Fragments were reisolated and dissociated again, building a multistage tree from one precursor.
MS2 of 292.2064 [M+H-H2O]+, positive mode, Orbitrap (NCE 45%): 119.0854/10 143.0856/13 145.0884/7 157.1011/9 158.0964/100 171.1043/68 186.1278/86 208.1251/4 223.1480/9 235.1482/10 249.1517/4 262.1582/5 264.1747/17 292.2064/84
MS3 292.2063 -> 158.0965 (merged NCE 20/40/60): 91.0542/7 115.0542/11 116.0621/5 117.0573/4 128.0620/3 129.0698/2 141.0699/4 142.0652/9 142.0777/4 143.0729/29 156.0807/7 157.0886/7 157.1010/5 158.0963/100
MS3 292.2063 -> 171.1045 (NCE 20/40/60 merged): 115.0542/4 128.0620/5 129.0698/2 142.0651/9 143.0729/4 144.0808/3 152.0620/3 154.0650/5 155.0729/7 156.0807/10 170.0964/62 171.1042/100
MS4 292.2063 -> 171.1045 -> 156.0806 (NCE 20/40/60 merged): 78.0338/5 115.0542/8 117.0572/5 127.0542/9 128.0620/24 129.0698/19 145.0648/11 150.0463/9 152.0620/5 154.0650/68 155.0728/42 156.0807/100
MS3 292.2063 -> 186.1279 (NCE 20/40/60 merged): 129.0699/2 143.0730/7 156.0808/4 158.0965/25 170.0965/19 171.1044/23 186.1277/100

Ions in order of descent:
C21H26N+ -(C10H14)-> C11H12N+
C21H26N+ -(C9H13)-> C12H13N+ -(CH3)-> C11H10N+
C21H26N+ -(C8H10)-> C13H16N+
formula	C21H27NO
smiles	Cc1cc(C)cc(C(O)(c2cc(C)cc(C)c2)C2CCCN2)c1
